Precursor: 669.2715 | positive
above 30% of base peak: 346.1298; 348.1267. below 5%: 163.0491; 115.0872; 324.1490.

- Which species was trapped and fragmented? [2M+Na]+
- What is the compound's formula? C16H22ClN3O2
- Degree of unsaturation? 7
- Common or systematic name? 1-[2-(3-chlorophenyl)-2-methylpropyl]-3-(1-methyl-2-oxopyrrolidin-3-yl)urea
- Suggested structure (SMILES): CN1CCC(NC(=O)NCC(C)(C)c2cccc(Cl)c2)C1=O
- Instrument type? Bruker timsTOF Pro 2
- Collision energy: stepped 20/40/60 eV
- CCS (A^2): 250.9
